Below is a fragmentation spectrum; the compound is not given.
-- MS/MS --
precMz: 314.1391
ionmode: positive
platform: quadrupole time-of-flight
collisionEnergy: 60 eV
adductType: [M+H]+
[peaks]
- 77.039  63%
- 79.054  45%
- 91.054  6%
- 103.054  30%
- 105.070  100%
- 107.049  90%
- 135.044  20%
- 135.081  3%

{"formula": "C18H19NO4", "groups": "carboxylic acid, amide, methoxy, benzene ring", "smiles": "COc1ccc(C)cc1CC(=O)NCc1ccc(C(=O)O)cc1"}
